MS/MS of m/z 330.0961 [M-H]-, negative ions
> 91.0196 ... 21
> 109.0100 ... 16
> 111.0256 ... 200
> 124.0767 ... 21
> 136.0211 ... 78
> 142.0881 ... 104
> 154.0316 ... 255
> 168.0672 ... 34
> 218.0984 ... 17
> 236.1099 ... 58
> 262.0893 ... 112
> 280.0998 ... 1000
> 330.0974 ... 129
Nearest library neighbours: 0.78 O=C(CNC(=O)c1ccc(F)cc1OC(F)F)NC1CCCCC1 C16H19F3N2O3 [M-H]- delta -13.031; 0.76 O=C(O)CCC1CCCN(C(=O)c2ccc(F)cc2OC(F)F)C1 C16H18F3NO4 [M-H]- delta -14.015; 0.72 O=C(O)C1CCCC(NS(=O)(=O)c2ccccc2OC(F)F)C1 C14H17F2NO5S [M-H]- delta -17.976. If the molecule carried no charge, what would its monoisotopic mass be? 331.1031. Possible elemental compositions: C15H16F3NO4 (+0.7 ppm), C13H18F5NOS (+1.4 ppm), C13H21F4NS2 (-5.4 ppm), C14H14FN7S (+5.5 ppm), C15H22ClNO3S (+7.5 ppm); 61 CHNOPSFCl formulas within 10 ppm. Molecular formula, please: C15H16F3NO4. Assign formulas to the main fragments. 280.0998 C14H15FNO4-, 236.1099 C13H15FNO2-, 142.0881 C7H12NO2-, 111.0256 C6H4FO-. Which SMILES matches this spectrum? O=C(NC1CCC(C(=O)O)CC1)c1ccc(F)cc1OC(F)F. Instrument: Bruker timsTOF Pro 2. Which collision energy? 20/40/60 eV combined. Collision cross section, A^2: 176.7.
